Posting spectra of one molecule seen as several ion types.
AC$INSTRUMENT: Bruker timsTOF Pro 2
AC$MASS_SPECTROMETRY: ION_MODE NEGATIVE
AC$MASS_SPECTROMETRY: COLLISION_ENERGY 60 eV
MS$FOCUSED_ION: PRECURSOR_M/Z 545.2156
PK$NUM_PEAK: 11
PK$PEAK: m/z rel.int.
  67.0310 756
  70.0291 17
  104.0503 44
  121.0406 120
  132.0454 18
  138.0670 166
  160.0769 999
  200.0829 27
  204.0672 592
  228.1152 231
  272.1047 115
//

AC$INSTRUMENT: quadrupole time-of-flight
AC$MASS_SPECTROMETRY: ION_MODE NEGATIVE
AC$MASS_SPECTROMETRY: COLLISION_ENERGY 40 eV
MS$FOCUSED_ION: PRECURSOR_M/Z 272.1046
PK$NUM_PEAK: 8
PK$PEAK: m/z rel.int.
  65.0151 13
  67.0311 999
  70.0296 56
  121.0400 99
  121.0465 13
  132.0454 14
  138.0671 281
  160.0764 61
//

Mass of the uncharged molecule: 273.1114 from 545.2156 as [2M-H]-; 273.1119 from 272.1046 as [M-H]-.
Q: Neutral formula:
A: C14H15N3O3
Q: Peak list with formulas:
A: from the [M-H]- precursor, 160.0764 C10H10NO-, 138.0671 C6H8N3O-, 121.0400 C6H5N2O-, 70.0296 C3H4NO-, 67.0311 C3H3N2-
Q: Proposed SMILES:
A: O=C(CCn1cccn1)NCc1cccc(C(=O)O)c1
